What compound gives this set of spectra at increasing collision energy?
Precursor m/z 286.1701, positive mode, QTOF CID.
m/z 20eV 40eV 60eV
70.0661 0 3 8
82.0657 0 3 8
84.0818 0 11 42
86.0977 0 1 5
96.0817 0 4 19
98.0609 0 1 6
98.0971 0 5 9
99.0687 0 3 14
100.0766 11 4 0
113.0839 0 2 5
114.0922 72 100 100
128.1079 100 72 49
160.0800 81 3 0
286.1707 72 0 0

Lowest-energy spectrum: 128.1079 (C7H14NO+) on top. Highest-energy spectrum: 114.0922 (C6H12NO+) on top.
1. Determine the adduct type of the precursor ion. [M+H]+
2. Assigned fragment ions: 160.0800 C7H14NOS+, 128.1079 C7H14NO+, 114.0922 C6H12NO+, 100.0766 C5H10NO+, 96.0817 C6H10N+, 84.0818 C5H10N+
3. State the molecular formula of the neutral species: C12H23N5OS
4. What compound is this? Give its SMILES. CC(C)Cn1nnnc1SCCN1CCOC(C)C1
